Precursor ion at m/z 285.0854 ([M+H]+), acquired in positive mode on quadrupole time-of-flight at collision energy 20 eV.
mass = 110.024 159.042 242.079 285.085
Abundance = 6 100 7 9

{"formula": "C13H11F3N2O2", "fragments": "159.042 C8H6F3+, 110.024 C5H4NO2+", "groups": "amide, benzene ring, trifluoromethyl", "smiles": "Cc1nc(C(=O)NCc2ccc(C(F)(F)F)cc2)co1"}
